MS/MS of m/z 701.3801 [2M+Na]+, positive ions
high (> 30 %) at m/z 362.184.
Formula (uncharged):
C20H25N3O2
Can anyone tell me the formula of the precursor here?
C40H50N6NaO4+
Determine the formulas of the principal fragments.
362.184 C20H25N3NaO2+
MS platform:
Bruker timsTOF Pro 2
CE:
40 eV
CCS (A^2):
256.9
